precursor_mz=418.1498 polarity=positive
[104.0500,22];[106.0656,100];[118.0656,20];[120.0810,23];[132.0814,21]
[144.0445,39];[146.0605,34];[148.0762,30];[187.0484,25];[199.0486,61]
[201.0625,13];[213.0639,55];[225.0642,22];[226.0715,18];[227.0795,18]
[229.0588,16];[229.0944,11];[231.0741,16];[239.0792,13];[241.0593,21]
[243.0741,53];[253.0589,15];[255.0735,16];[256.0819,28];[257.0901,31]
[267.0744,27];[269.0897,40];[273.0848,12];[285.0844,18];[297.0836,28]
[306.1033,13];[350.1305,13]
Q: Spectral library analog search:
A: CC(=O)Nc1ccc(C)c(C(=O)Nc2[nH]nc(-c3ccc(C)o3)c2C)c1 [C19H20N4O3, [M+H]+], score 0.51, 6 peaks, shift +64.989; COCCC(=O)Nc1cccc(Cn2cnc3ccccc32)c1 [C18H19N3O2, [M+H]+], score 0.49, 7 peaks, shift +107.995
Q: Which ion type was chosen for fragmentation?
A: [M+H]+
Q: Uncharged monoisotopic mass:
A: 417.1413
Q: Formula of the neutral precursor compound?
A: C20H18F3N5O2
Q: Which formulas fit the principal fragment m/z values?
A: 257.0901 C12H12F3N2O+, 243.0741 C11H10F3N2O+, 241.0593 C11H8F3N2O+, 227.0795 C11H10F3N2+, 225.0642 C11H8F3N2+, 213.0639 C10H8F3N2+, 199.0486 C9H6F3N2+, 187.0484 C8H6F3N2+
Q: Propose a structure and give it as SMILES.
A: c1(C(=O)Nc2cc(C(F)(F)F)ccc2N2CCOCC2)cn(-c2ccccc2)nn1
Q: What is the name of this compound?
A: N-[2-(morpholin-4-yl)-5-(trifluoromethyl)phenyl]-1-phenyl-1H-1,2,3-triazole-4-carboxamide
Q: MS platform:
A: Bruker timsTOF Pro 2
Q: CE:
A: 40 eV
Q: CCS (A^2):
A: 200.4
